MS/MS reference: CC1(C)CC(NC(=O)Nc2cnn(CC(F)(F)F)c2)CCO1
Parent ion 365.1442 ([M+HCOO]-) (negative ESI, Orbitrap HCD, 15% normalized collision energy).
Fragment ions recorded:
strong (>30%): 44.998 319.139 [C13H18F3N4O2-]
medium (5-30%): 365.144
